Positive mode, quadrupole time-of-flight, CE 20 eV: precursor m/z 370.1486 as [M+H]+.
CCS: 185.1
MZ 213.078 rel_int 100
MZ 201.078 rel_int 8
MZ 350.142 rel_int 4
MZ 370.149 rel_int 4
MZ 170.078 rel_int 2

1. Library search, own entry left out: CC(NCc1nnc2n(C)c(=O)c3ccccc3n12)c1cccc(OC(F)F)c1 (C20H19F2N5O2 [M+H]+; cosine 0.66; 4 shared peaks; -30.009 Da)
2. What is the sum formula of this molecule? C19H17F2N5O
3. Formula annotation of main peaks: 350.142 C19H17FN5O+; 213.078 C11H9N4O+; 201.078 C10H9N4O+
4. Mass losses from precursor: FH (hydrogen fluoride) to 350.142
5. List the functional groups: aniline nitrogen, benzene ring, pyrimidine
6. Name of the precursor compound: 1-({[3-(1,1-difluoroethyl)phenyl]amino}methyl)-4-methyl-4H,5H-[1,2,4]triazolo[4,3-a]quinazolin-5-one
7. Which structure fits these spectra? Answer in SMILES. Cn1c(=O)c2ccccc2n2c(CNc3cccc(C(C)(F)F)c3)nnc12
